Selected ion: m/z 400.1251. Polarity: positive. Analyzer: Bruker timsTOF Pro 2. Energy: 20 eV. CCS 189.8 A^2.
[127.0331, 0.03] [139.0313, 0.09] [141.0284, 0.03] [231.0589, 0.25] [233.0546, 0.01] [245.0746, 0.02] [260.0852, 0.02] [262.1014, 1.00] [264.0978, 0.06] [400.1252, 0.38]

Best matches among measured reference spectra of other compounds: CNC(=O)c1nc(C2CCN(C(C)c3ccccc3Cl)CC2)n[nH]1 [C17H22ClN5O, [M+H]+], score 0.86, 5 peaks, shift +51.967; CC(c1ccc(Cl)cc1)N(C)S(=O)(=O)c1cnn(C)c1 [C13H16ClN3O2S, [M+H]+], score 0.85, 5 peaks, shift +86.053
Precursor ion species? [M+H]+
Monoisotopic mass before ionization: 399.1172
Formulas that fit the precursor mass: C24H15F2N3O (-1.2 ppm), C21H22ClN3OS (+1.5 ppm), C13H18ClF4N7O (-4.8 ppm), C16H14FN9O3 (-6.4 ppm); 155 CHNOPSFCl formulas within 10 ppm
Neutral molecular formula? C21H22ClN3OS
Neutral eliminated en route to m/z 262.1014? C8H7Cl
Deduced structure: CC(c1ccccc1Cl)N(C)Cc1csc(CNC(=O)c2ccccc2)n1
Name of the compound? N-{[4-({[1-(2-chlorophenyl)ethyl](methyl)amino}methyl)-1,3-thiazol-2-yl]methyl}benzamide
